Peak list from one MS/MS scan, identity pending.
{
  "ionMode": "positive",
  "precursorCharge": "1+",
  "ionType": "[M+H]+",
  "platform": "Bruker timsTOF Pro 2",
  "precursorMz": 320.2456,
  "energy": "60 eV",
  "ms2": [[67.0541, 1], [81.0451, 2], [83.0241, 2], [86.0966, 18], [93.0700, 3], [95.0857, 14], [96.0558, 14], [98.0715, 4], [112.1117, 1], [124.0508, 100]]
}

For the [M+H]+ case the neutral comes to 320.2456 - 1.0073 = 319.2383 Da.
Mass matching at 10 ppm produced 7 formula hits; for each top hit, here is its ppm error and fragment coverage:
C14H30FN5O2 -0.1 ppm, 24%
C15H34N3O2P -1.7 ppm, 24%
C17H29N5O +3.5 ppm, 100%
C14H33N5OS -7.1 ppm, 24%
C16H33NO5 +7.7 ppm, 14%
Highest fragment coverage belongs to C17H29N5O, which deviates by +3.5 ppm and has RDBE 6.
Given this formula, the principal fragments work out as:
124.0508 C5H6N3O+, loss of C12H24N2
98.0715 C4H8N3+, loss of C13H22N2O
96.0558 C4H6N3+, loss of C13H24N2O
95.0857 C7H11+, loss of C10H19N5O
86.0966 C5H12N+, loss of C12H18N4O
Structural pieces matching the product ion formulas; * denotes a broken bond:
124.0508 *C(=O)Nc1ccn(C)n1
98.0715 *Nc1ccn(C)n1
96.0558 *Nc1ccn(C)n1
95.0857 *CC1(*)CCCCC1
Output: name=3-(1-methyl-1H-pyrazol-3-yl)-1-{[1-(piperidin-1-yl)cyclohexyl]methyl}urea; formula=C17H29N5O; smiles=Cn1ccc(NC(=O)NCC2(N3CCCCC3)CCCCC2)n1
